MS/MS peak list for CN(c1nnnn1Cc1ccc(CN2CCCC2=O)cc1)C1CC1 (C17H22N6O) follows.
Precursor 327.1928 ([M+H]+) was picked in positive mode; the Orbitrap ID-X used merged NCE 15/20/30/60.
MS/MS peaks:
s (over 30%): 188.107 [C12H14NO+] | m (5 to 30%): 69.033 [C4H5O+] 103.054 [C8H7+] 105.070 [C8H9+] 120.081 [C8H10N+] 132.081 [C9H10N+] 160.112 [C11H14N+] 327.192 [C17H23N6O+]
